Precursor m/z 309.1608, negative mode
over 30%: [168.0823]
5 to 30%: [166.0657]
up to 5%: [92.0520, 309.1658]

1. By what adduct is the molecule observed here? [M-H]-
2. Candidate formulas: C19H22N2O2 (-0.2 ppm), C14H22F4N2O (+4.0 ppm), C12H27N2O5P (+7.5 ppm), C17H21F3N2 (+7.7 ppm); 27 CHNOPSFCl formulas within 10 ppm
3. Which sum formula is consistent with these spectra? C19H22N2O2
4. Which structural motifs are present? amide, aniline nitrogen, benzene ring
5. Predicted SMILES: O=C(NCCC1CCCO1)c1ccccc1Nc1ccccc1
6. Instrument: Bruker timsTOF Pro 2
7. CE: 40 eV
8. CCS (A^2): 176.3
